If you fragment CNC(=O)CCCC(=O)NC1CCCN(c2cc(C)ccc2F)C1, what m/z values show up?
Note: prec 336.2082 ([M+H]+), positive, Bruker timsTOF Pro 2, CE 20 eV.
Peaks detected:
100.076 (33), 128.071 (190), 192.119 (913), 209.145 (185), 211.145 (34), 305.165 (53), 336.208 (999)
